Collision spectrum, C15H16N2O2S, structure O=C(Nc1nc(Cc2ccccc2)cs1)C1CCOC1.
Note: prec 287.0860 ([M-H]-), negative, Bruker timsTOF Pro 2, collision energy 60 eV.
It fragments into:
<peaks>
Mz=85.029; intensity=0.116; ann=C4H5O2-
Mz=97.994; intensity=0.279; ann=C3H2N2S-
Mz=109.041; intensity=0.195
Mz=139.051; intensity=1.000
Mz=146.020; intensity=0.164
</peaks>
CCS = 174.6
